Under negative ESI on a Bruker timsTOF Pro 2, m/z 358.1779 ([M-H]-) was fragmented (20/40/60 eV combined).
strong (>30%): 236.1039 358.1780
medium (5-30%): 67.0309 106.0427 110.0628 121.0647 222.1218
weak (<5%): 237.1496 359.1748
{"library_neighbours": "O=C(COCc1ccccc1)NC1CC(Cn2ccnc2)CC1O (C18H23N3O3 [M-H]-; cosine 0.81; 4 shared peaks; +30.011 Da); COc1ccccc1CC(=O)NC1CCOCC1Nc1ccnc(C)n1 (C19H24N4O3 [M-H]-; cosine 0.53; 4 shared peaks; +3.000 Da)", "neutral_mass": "359.1845", "candidate_formulas": "C11H27ClFN7O3 (+1.1 ppm), C20H21N7 (-1.9 ppm), C19H25N3O4 (+1.9 ppm), C19H26ClN5 (-7.0 ppm), C13H30ClN3O6 (+8.0 ppm); 50 CHNOPSFCl formulas within 10 ppm", "formula": "C19H25N3O4", "fragments": "236.1039 C11H14N3O3-, 121.0647 C8H9O-, 110.0628 C6H8NO-, 67.0309 C3H3N2-", "smiles": "COc1cccc(COCC(=O)NC2CC(Cn3cccn3)CC2O)c1"}
